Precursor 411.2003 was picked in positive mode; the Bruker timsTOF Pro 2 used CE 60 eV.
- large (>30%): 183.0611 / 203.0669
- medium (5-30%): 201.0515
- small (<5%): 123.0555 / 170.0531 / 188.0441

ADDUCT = [M+H]+
NEUTRAL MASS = 410.1918
PRECURSOR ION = C23H25F2N4O+
FRAGMENTS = 203.0669 C13H9F2+; 201.0515 C13H7F2+
FORMULA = C23H24F2N4O
RDBE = 13
GROUPS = amide, tertiary amine, benzene ring, piperazine, pyrazole, aryl fluoride
NAME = 1-[bis(4-fluorophenyl)methyl]-4-(1,5-dimethyl-1H-pyrazole-3-carbonyl)piperazine
SMILES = O=C(c1cc(C)n(C)n1)N1CCN(C(c2ccc(F)cc2)c2ccc(F)cc2)CC1
